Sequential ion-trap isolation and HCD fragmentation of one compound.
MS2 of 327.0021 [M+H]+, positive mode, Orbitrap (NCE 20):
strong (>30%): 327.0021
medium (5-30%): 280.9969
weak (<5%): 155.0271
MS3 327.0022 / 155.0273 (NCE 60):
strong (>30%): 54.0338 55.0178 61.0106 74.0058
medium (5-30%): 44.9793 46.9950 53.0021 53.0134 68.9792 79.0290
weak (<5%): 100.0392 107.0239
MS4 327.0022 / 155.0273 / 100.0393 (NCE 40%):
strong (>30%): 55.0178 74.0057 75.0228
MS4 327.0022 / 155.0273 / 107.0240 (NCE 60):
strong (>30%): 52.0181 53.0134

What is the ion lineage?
C13H12ClN2O2S2+, minus C7H5ClOS gives C6H7N2OS+, minus CH4S gives C5H3N2O+
{"formula": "C13H11ClN2O2S2", "smiles": "CSc1ncc(CC(=O)O)c(Sc2ccc(Cl)cc2)n1", "name": "[4-[(4-chlorophenyl)sulfanyl]-2-(methylsulfanyl)-5-pyrimidinyl]acetic acid"}
